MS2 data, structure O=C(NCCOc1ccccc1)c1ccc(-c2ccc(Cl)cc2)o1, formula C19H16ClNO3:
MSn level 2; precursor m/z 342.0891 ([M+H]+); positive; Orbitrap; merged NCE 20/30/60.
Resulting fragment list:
149.015:100[C9H6Cl+] 205.005:74[C11H6ClO2+] 248.048:96[C13H11ClNO2+] 342.089:18[C19H17ClNO3+]
